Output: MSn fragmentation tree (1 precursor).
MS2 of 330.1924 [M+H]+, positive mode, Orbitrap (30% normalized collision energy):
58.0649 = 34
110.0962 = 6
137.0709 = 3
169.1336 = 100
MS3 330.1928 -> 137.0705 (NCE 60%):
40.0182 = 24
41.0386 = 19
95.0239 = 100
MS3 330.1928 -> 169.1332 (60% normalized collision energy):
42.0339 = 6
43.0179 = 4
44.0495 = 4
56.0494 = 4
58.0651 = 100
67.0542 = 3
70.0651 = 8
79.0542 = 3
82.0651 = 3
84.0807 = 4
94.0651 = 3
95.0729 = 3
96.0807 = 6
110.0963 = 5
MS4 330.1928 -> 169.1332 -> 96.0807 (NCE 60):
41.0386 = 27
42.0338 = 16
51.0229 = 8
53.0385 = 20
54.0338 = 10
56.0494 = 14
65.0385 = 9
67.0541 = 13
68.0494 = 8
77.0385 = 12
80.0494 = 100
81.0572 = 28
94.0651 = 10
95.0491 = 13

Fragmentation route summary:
C17H24N5O2+ -(C10H15N3O)-> C7H9N2O+
C17H24N5O2+ -(C8H7N3O)-> C9H17N2O+ -(C3H7NO)-> C6H10N+
{"formula": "C17H23N5O2", "smiles": "CC(=O)NCC1CCCN(Cc2noc(-c3cncc(C)c3)n2)C1"}
